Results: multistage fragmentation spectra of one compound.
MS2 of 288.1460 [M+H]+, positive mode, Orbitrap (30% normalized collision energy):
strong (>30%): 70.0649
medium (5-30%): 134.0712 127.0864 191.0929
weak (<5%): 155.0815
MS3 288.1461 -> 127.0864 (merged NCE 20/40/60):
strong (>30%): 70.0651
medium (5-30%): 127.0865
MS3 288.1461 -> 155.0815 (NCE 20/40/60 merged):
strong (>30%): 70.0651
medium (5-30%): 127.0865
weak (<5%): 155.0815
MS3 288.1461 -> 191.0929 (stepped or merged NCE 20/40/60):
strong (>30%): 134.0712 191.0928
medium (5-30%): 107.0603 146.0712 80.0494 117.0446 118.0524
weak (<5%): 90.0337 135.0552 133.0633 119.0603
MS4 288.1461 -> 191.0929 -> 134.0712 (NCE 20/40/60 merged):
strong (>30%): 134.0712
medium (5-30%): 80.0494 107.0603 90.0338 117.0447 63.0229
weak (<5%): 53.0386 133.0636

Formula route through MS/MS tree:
C14H18N5O2+ -(C8H7N3O)-> C6H11N2O+
C14H18N5O2+ -(C7H7N3)-> C7H11N2O2+
C14H18N5O2+ -(C5H7NO)-> C9H11N4O+ -(C2H3NO)-> C7H8N3+
formula: C14H17N5O2
smiles: O=C(CNC(=O)C1CCCN1)Nc1ccc2cn[nH]c2c1
